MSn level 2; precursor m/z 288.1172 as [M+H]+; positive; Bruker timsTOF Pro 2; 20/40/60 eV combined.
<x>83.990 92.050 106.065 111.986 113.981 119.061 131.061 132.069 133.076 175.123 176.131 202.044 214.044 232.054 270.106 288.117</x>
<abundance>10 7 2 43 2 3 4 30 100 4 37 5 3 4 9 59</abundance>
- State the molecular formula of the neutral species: C15H17N3OS
- Structure, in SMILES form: CC(C)C1CN(C(=O)c2cscn2)c2ccccc2N1
